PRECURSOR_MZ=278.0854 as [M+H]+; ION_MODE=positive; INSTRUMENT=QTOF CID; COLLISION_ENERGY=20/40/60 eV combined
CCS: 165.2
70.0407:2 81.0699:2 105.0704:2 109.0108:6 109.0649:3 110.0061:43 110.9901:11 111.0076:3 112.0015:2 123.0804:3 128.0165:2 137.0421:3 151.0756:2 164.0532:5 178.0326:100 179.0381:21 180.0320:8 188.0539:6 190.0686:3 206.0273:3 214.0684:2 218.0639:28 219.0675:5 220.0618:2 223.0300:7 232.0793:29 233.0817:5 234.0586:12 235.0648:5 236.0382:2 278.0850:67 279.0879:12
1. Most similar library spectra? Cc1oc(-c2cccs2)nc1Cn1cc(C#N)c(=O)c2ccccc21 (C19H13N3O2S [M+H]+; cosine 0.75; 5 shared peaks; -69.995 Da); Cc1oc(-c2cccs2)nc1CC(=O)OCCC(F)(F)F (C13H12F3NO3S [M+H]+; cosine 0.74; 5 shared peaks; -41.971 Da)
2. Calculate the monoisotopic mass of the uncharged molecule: 277.0773
3. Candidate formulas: C9H18F3NOS2 (-0.2 ppm), C14H13ClFN3 (-0.3 ppm), C7H15N7OS2 (+0.6 ppm), C14H15NO3S (+3.1 ppm); 29 CHNOPSFCl formulas within 10 ppm
4. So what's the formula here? C14H15NO3S
5. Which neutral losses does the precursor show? CH2O2 (formic acid (or H2O + CO)) to 232.0793
6. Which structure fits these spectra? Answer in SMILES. C=C(C)COC(=O)Cc1nc(-c2cccs2)oc1C
